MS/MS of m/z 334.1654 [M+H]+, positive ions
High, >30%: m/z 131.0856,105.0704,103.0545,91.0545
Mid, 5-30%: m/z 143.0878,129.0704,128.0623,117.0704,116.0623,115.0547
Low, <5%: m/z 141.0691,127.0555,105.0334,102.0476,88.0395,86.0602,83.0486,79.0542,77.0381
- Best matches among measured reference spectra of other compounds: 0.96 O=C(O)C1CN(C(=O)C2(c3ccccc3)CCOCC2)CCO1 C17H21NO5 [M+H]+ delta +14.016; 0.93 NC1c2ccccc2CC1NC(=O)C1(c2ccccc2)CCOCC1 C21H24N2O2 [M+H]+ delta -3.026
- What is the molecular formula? C18H23NO5
- Main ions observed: 131.0856 C10H11+, 129.0704 C10H9+, 128.0623 C10H8+, 117.0704 C9H9+, 115.0547 C9H7+, 105.0704 C8H9+, 103.0545 C8H7+, 91.0545 C7H7+
- From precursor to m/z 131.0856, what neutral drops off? C8H13NO5
- Chemical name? 2-[4-(4-phenyloxane-4-carbonyl)morpholin-2-yl]acetic acid
- Structure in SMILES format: C1CC(C(=O)N2CCOC(CC(=O)O)C2)(c2ccccc2)CCO1
- Instrument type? Bruker timsTOF Pro 2
- CE: 60 eV
- CCS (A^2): 170.5
